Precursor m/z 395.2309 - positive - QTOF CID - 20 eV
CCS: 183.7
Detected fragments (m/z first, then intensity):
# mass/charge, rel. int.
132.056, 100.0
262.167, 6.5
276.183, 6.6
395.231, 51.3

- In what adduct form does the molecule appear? [M+H]+
- Neutral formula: C20H26N8O
- Elucidated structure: Cc1nc(C(=O)N(C)C)nc(N2CCC(NCc3cnn4ncccc34)C2)c1C
